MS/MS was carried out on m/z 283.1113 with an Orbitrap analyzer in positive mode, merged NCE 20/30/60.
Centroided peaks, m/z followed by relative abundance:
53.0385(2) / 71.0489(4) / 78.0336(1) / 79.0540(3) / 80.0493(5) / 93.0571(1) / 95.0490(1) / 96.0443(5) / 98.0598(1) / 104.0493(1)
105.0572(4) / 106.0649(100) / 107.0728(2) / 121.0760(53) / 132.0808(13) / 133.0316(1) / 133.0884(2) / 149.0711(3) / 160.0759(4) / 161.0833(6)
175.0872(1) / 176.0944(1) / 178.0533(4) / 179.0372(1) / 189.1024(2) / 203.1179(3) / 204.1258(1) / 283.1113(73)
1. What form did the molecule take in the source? [M+H]+
2. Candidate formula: C13H18N2O3S
3. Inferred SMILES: O=C(NC(C)c1cccnc1)C1(S(C)(=O)=O)CCC1
